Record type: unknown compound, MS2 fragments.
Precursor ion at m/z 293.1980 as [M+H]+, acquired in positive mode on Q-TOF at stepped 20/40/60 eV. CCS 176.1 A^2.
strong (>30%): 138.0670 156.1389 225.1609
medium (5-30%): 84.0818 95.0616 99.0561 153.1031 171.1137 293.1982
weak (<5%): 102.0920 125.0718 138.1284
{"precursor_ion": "C15H25N4O2+", "formula": "C15H24N4O2", "groups": "urea, piperidine, pyrazole", "smiles": "O=C(NCCn1cccn1)N1CCC(OCC2CC2)CC1"}
